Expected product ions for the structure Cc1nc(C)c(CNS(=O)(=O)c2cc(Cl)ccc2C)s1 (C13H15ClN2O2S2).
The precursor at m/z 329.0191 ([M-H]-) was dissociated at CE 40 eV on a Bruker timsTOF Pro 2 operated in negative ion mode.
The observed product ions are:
tall [30-100%]: 70.9971, 203.9898 [C7H7ClNO2S-]. medium [5-30%]: 112.0226 [C5H6NS-], 125.0160 [C7H6Cl-], 140.0273, 188.9782 [C7H6ClO2S-].
